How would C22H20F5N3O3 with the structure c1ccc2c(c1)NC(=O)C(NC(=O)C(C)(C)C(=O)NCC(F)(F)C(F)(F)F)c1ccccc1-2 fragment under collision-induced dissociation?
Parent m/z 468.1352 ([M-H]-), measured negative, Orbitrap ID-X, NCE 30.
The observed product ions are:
BEGIN PEAKS
41.998 <6%> CNO-
86.061 <17%> C4H8NO-
89.041 <3%>
128.013 <100%> C3H2F4N-
156.047 <13%> C7H7FNO2-
178.048 <12%> C7H7F3NO-
180.082 <9%> C13H10N-
198.055 <38%> C7H8F4NO-
206.061 <3%> C6H9F5NO-
223.087 <65%>
249.066 <97%> C7H10F5N2O2-
250.123 <6%>
275.118 <5%>
276.102 <19%>
293.129 <44%>
318.067 <26%>
319.108 <39%>
388.109 <5%>
448.128 <30%> C22H18F4N3O3-
468.134 <55%> C22H19F5N3O3-
END PEAKS
